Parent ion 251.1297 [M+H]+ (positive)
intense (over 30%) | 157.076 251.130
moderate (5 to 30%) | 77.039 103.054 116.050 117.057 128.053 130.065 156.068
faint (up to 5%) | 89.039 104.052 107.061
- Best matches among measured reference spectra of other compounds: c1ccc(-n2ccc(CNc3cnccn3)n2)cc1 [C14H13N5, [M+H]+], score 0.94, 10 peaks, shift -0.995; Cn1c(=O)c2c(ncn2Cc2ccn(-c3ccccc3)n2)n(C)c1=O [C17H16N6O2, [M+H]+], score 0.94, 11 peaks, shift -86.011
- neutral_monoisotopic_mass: 250.1218
- Candidate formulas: C15H14N4 (+2.3 ppm), C7H18N6O2S (+4.9 ppm), C14H19ClN2 (-5.0 ppm); 13 CHNOPSFCl formulas within 10 ppm
- Neutral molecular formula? C15H14N4
- Fingerprint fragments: 77.039 = phenyl
- Note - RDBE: 11
- Which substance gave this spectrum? N-[(1-phenyl-1H-pyrazol-3-yl)methyl]pyridin-3-amine
- In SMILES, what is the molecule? c1ccc(-n2ccc(CNc3cccnc3)n2)cc1
- MS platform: Bruker timsTOF Pro 2
- Collision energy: 20/40/60 eV combined
- Collision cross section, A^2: 162.2
